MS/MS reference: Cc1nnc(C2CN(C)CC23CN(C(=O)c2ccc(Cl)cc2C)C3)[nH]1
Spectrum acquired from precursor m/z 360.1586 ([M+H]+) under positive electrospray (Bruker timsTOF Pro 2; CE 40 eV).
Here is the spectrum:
- abundant: 153.0107
- less abundant: 125.0160	179.1296	148.0876	136.0876	360.1594
- low abundance: 177.1144	108.0816	191.1298	96.0815	134.0717
